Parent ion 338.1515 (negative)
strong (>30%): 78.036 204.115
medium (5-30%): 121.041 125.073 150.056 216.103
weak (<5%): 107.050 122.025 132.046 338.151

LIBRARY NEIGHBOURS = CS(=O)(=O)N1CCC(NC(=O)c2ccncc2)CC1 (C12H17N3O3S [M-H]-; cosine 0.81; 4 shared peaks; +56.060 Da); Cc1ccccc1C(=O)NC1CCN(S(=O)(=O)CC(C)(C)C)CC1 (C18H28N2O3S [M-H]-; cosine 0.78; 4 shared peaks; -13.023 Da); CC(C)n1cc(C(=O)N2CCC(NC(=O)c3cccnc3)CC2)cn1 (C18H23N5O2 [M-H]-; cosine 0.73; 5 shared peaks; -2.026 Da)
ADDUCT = [M-H]-
CANDIDATE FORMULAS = C11H23ClFN7O2 (+0.6 ppm), C12H21N9OS (-0.6 ppm), C19H21N3O3 (+1.4 ppm), C14H27F2N3S2 (-7.9 ppm), C13H26ClN3O5 (+7.9 ppm); 46 CHNOPSFCl formulas within 10 ppm
FORMULA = C19H21N3O3
FRAGMENTS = 216.103 C13H14NO2-; 204.115 C11H14N3O-; 78.036 C5H4N-
RDBE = 11
SMILES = Cc1ccc(C(=O)N2CCC(NC(=O)c3ccncc3)CC2)c(O)c1
NAME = N-[1-(2-hydroxy-4-methylbenzoyl)piperidin-4-yl]pyridine-4-carboxamide
INSTRUMENT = Bruker timsTOF Pro 2
COLLISION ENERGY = 40 eV
CCS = 181.1
